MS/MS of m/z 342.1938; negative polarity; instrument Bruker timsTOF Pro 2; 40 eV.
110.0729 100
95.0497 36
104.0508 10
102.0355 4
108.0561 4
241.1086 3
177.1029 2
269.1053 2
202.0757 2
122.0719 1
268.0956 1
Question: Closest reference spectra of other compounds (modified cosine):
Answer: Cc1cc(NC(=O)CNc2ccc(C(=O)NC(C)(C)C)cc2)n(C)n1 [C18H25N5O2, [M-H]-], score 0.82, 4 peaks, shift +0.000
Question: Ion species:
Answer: [M-H]-
Question: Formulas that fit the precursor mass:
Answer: C10H27ClFN9O (-0.1 ppm), C18H25N5O2 (+0.7 ppm), C15H29ClF3N3 (+2.5 ppm), C14H31ClFN3O3 (-7.9 ppm), C15H29N5O2S (-9.1 ppm); 28 CHNOPSFCl formulas within 10 ppm
Question: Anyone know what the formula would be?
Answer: C18H25N5O2
Question: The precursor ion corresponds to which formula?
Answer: C18H24N5O2-
Question: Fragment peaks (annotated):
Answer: 110.0729 C5H8N3-, 104.0508 C7H6N-, 95.0497 C6H7O-
Question: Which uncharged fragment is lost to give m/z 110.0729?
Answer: C13H16N2O2
Question: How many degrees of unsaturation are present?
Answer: 9
Question: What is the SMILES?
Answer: CCN(CC)C(=O)C(NC(=O)Nc1cc(C)nn1C)c1ccccc1
